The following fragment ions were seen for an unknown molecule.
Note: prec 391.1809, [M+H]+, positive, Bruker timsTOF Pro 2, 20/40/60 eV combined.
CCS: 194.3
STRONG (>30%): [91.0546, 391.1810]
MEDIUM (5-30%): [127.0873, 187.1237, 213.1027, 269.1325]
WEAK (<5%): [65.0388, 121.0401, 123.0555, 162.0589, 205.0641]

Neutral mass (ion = [M+H]+): 391.1809 - 1.0073 = 390.1736 Da.
Elemental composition C19H26N4O3S (+2.7 ppm, RDBE 9), picked from 104 formulas within 10 ppm.
MS2 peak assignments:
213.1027 C13H13N2O+, loss of C6H14N2O2S
187.1237 C12H15N2+, loss of C7H12N2O3S
127.0873 C6H11N2O+, loss of C13H16N2O2S
91.0546 C7H7+, loss of C12H20N4O3S; benzyl/tropylium
Candidate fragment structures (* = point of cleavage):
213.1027 *C(=O)c1cnn(Cc2ccccc2)c1CC
187.1237 *c1cnn(Cc2ccccc2)c1CC
127.0873 *C(=O)NCC1CCCN1*
91.0546 *Cc1ccccc1
The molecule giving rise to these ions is CCc1c(C(=O)NCC2CCCN2S(C)(=O)=O)cnn1Cc1ccccc1 (C19H26N4O3S).
